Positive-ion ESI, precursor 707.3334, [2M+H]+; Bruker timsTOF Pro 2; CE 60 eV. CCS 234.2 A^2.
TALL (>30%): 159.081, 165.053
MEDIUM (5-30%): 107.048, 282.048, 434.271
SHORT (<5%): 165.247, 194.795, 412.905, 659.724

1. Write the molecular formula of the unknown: C21H23NO4
2. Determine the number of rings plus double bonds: 11
3. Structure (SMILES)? c1ccc(C2CC2C(=O)N(C)Cc2ccc(OCC(=O)O)cc2)c(C)c1
4. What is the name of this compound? rac-2-[4-({N-methyl-1-[(1R,2R)-2-(2-methylphenyl)cyclopropyl]formamido}methyl)phenoxy]acetic acid
